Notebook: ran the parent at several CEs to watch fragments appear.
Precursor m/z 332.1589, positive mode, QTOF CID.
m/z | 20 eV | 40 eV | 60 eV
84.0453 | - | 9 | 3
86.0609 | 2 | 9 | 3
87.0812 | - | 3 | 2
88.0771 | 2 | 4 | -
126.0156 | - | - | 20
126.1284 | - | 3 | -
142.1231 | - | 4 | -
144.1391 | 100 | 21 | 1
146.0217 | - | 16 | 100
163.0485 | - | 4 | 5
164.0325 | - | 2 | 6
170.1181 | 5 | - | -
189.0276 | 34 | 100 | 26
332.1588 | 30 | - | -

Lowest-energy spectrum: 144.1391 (C8H18NO+) on top. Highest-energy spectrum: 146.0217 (C6H3F3N+) on top.
Adduct: [M+H]+
Formula: C15H20F3N3O2
Smiles: CC(C)C1CN(C(=O)Nc2cc(C(F)(F)F)ccn2)CCCO1
Name: 2-(propan-2-yl)-N-[4-(trifluoromethyl)pyridin-2-yl]-1,4-oxazepane-4-carboxamide
